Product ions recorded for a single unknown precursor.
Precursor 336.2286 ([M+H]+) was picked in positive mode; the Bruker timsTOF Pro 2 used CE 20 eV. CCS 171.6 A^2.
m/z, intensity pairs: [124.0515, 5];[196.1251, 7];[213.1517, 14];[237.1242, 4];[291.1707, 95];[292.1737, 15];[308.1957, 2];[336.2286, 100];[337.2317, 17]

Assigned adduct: [M+H]+. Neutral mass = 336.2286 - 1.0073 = 335.2213 Da.
Formula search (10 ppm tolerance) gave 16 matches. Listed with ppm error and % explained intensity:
C18H29N3O3 +1.3 ppm, 75%
C16H31F2N3S +1.9 ppm, 64%
C15H30FN3O4 -2.1 ppm, 63%
C13H30ClN7O +3.8 ppm, 64%
C12H30N7O2P +4.4 ppm, 78%
Parsimony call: C18H29N3O3 (+1.3 ppm, RDBE 6) beats C12H30N7O2P, which covers the fragments equally but needs more heteroatom kinds.
Diagnostic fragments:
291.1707 C16H23N2O3+, loss of dimethylamine or ethylamine (C2H7N)
237.1242 C12H17N2O3+, loss of C6H13N
Bond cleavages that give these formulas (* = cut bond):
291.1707 *C1(C)CCN(CC(O)COc2ccc(NC(C)=O)cc2)C1
Formula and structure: C18H29N3O3; CC(=O)Nc1ccc(OCC(O)CN2CCC(C)(N(C)C)C2)cc1
A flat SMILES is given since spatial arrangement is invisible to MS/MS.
